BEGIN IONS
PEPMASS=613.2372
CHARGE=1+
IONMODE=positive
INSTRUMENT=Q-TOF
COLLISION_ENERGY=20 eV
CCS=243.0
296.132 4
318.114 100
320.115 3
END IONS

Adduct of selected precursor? [2M+Na]+. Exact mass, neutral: 295.1242. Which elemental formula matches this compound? C15H21NO3S.
